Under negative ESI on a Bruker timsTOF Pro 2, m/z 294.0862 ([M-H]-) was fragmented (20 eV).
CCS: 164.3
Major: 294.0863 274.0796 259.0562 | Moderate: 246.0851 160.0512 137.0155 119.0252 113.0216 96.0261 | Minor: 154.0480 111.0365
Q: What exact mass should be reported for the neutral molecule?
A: 295.0932
Q: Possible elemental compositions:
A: C14H12F3N3O (+0.8 ppm), C13H17ClF3NO (-5.4 ppm), C8H14F5N3O3 (-7.0 ppm), C7H17F3N3O4P (+8.8 ppm), C10H18ClF4NO2 (-9.3 ppm); 36 CHNOPSFCl formulas within 10 ppm
Q: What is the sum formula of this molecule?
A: C14H12F3N3O
Q: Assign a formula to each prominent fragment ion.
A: 274.0796 C14H10F2N3O-, 259.0562 C13H7F2N3O-, 246.0851 C13H10F2N3-, 160.0512 C8H6N3O-, 137.0155 C6H2FN2O-, 119.0252 C6H3N2O-, 111.0365 C5H4FN2-
Q: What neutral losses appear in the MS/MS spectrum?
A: FH (hydrogen fluoride) to 274.0796
Q: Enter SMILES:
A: CN(Cc1ccc(F)c(F)c1)C(=O)Nc1ccncc1F
